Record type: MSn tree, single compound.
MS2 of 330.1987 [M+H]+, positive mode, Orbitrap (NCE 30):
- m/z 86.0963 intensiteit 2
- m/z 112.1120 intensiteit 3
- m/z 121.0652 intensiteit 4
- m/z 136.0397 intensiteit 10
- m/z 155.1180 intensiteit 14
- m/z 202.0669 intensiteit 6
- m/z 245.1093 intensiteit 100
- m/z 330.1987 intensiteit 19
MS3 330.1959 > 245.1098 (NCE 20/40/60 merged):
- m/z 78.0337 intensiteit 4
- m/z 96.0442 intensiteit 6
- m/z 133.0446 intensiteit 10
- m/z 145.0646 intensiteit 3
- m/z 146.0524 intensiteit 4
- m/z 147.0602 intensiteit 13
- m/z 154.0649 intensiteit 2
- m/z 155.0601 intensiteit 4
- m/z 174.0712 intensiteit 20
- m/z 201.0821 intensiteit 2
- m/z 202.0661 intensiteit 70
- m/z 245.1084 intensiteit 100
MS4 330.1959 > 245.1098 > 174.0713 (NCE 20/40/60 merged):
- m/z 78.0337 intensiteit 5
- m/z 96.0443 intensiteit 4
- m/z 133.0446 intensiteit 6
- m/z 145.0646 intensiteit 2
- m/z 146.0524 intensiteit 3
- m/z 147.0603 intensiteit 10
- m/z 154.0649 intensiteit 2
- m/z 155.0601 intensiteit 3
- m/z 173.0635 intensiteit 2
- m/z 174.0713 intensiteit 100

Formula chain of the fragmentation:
C19H25FN3O+ -(C5H11N)-> C14H14FN2O+ -(C3H5NO)-> C11H9FN+
Question: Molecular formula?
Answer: C19H24FN3O
Question: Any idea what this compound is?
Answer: 4-(4-FLUOROPHENYL)-1-METHYL-N-[2-(PIPERIDIN-1-YL)ETHYL]-1H-PYRROLE-2-CARBOXAMIDE
Question: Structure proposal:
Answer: Cn1cc(-c2ccc(F)cc2)cc1C(=O)NCCN1CCCCC1
